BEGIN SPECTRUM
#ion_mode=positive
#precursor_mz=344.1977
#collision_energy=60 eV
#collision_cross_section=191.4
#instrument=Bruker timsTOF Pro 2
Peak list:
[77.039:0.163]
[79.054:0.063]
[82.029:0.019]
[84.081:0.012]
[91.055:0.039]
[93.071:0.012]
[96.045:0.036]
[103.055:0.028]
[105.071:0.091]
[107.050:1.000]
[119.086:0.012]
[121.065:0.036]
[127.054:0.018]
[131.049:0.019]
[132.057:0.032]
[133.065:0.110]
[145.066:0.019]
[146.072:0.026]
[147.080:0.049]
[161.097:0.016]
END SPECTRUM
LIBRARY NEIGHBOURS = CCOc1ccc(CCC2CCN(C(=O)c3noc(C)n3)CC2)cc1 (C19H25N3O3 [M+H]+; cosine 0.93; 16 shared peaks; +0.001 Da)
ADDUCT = [M+H]+
FORMULA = C19H25N3O3
PRECURSOR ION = C19H26N3O3+
FRAGMENTS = 133.065 C9H9O+, 107.050 C7H7O+, 77.039 C6H5+
DIAGNOSTIC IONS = 107.050 = hydroxybenzyl, 91.055 = benzyl/tropylium, 77.039 = phenyl
SMILES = Cc1cc(CNC(=O)N2CCC(CCc3ccc(O)cc3)CC2)on1
NAME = 4-[2-(4-hydroxyphenyl)ethyl]-N-[(3-methyl-1,2-oxazol-5-yl)methyl]piperidine-1-carboxamide
